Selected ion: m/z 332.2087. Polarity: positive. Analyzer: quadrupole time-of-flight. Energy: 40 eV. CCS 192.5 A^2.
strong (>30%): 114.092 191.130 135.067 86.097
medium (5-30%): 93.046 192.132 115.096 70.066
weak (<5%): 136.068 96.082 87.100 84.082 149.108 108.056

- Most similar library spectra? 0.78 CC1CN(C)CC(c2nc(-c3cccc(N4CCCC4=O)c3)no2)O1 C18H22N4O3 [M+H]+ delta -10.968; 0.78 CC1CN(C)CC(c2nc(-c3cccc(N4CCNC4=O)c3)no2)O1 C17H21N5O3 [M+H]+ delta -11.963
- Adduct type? [M+H]+
- What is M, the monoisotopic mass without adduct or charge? 331.2008
- Which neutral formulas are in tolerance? C12H28F3N5S (-1.0 ppm), C17H25N5O2 (+1.8 ppm), C12H26ClN9 (+4.4 ppm), C12H25F4N5O (+5.7 ppm); 17 CHNOPSFCl formulas within 10 ppm
- Based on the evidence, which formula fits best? C17H25N5O2
- Compound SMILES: CC1CN(C)CC(c2nc(-c3ccc(NC(C)(C)C)cn3)no2)O1
